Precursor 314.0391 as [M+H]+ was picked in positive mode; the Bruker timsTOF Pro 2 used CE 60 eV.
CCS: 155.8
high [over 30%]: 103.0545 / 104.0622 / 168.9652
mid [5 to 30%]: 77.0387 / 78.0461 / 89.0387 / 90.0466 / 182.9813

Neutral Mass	313.0314
Precursor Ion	C13H17BrNO3+
Fragments	168.9652 C7H6Br+; 104.0622 C8H8+; 103.0545 C8H7+
Diagnostic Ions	77.0387 = phenyl
Formula	C13H16BrNO3
Rdbe	6
Groups	ester; amide; methoxy; benzene ring; aryl bromide
Smiles	COC(=O)CCNC(=O)CCc1ccccc1Br
